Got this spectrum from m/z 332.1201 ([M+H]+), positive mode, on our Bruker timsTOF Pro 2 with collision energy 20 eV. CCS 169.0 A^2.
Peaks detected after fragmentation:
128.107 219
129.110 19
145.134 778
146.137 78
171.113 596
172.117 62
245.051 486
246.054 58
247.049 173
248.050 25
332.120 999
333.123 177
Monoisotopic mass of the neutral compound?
331.1121
Formula:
C14H22ClN3O2S
Major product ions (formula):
245.051 C10H14ClN2OS+, 171.113 C8H15N2O2+, 145.134 C7H17N2O+, 128.107 C7H14NO+
Predicted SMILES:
CC(CN1CCOCC1)NC(=O)NCCc1ccc(Cl)s1
